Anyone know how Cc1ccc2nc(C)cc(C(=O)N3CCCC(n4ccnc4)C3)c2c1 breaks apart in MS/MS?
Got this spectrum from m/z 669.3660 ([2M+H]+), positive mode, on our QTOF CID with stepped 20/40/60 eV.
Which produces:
335.1877 (100) C20H23N4O+ | 184.0756 (29) C12H10NO+ | 267.1506 (17) C17H19N2O+ | 268.1459 (3)
267.1586 (2) C16H19N4+
Collision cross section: 252.3
